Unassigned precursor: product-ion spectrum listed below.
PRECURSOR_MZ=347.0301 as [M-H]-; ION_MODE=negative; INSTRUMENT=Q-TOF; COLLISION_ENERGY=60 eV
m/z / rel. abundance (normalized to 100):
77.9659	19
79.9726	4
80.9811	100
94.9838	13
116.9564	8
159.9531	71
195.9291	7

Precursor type [M-H]-; M(neutral) = 347.0301 + 1.0073 = 348.0374 Da.
10 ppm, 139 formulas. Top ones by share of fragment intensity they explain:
C13H17ClN2O3S2 +1.3 ppm, 100%
C9H18FN2O5PS2 -1.4 ppm, 100%
C12H17N2O4PS2 +1.8 ppm, 100%
Peak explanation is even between C13H17ClN2O3S2 and C12H17N2O4PS2. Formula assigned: C13H17ClN2O3S2 (+1.3 ppm, RDBE 6).
Subformula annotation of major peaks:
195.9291 C4H3ClNO2S2-, loss of C9H13NO
159.9531 C4H2NO2S2-, loss of C9H14ClNO
116.9564 C4H2ClS-, loss of C9H14N2O3S
80.9811 C4HS-, loss of C9H15ClN2O3S
77.9659 NO2S-, loss of C13H16ClNOS
Likely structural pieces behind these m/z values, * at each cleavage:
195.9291 *NS(=O)(=O)c1ccc(Cl)s1
159.9531 *NS(=O)(=O)c1ccc(*)s1
116.9564 *c1ccc(Cl)s1
80.9811 *c1ccc(*)s1
Hit: N-[2-(5-chlorothiophene-2-sulfonamido)ethyl]-[1,1'-bi(cyclopropane)]-2-carboxamide, C13H17ClN2O3S2, O=C(NCCNS(=O)(=O)c1ccc(Cl)s1)C1CC1C1CC1
